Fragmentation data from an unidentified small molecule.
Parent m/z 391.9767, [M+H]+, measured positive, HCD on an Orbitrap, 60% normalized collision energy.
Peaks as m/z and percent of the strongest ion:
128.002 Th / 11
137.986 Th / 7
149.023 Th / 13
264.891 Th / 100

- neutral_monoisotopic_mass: 390.9697
- what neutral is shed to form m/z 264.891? C4H9N5
- Proposed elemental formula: C11H11ClIN5O
- What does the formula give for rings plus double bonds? 8
- Deduced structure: c1c(I)ccc(Cl)c1C(=O)Nc1nnn(CCC)n1
